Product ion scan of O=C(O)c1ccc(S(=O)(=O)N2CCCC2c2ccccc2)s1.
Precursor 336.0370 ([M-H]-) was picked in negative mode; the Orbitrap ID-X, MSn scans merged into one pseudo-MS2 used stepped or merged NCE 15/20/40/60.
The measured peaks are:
- BIG PEAKS (above 30% of base peak): 56.9802 64.9701 [HO2S-] 292.0464 [C14H14NO2S2-]
- MID-SIZE PEAKS (5-30%): 63.9622 [O2S-] 80.9803 [C4HS-] 81.9882 [C4H2S-] 82.9959 [C4H3S-] 97.9831 [C4H2OS-] 98.9909 [C4H3OS-] 145.9502 [C4H2O2S2-]
- SMALL PEAKS (below 5%): 210.0591 [C10H12NO2S-] 336.0366 [C15H14NO4S2-]
